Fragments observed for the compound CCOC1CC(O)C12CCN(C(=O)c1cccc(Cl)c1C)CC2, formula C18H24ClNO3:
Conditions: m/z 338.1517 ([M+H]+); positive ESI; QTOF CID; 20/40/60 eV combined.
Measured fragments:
89.0391: 89 | 99.0003: 44 | 122.0966: 28 | 125.0157: 675 | 153.0107: 1000 | 292.1107: 30 | 338.1520: 584
CCS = 181.1
